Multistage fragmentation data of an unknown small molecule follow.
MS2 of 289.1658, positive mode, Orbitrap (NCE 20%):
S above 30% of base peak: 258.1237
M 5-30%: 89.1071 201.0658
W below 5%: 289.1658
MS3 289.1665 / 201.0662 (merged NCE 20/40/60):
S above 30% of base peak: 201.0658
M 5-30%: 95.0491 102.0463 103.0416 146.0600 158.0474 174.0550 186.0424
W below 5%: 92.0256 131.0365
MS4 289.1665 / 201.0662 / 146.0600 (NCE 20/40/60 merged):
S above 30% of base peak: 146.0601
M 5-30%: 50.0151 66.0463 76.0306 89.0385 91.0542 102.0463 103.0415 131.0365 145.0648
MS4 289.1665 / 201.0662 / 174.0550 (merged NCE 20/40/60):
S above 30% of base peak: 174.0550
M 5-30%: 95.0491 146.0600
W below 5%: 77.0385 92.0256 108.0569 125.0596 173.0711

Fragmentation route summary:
C15H21N4O2+, minus C4H12N2 gives C11H9N2O2+, minus C2HNO gives C9H8NO+
C15H21N4O2+, minus C4H12N2 gives C11H9N2O2+, minus CHN gives C10H8NO2+
1. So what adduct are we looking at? [M+H]+
2. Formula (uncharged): C15H20N4O2
3. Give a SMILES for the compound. CNCCN(C)C(=O)c1cn[nH]c1-c1ccc(OC)cc1
